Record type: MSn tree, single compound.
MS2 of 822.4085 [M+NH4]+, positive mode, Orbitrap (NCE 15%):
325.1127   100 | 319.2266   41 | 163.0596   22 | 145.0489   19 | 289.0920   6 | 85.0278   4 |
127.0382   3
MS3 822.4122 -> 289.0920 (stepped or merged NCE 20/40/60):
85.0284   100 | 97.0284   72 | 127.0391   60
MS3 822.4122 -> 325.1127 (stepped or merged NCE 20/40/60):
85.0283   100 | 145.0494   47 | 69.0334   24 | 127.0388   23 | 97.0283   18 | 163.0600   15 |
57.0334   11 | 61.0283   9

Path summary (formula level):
C38H64NO18+ -(C26H47NO10)-> C12H17O8+
C38H64NO18+ -(C26H43NO8)-> C12H21O10+
Formula: C38H60O18
Smiles: C1(C)(C(=O)O)CCCC2(C)C3CCC4(OC5OC(CO)C(O)C(OC6OC(CO)C(O)C(O)C6O)C5OC5OC(CO)C(O)C(O)C5O)CC3(CCC12)CC4=C
Name: Rebaudioside B
